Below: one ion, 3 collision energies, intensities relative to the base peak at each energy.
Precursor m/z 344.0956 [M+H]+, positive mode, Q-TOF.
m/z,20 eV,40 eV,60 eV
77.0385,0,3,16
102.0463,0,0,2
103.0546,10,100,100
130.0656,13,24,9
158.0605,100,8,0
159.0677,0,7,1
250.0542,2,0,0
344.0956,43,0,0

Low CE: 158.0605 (C10H8NO+) most intense. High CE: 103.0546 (C8H7+) most intense.
1. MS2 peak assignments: 158.0605 C10H8NO+; 130.0656 C9H8N+; 103.0546 C8H7+; 77.0385 C6H5+
2. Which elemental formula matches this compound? C18H17NO4S
3. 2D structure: O=S(=O)(CCOc1ccccc1)Cc1coc(-c2ccccc2)n1
4. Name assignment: 4-[(2-phenoxyethanesulfonyl)methyl]-2-phenyl-1,3-oxazole
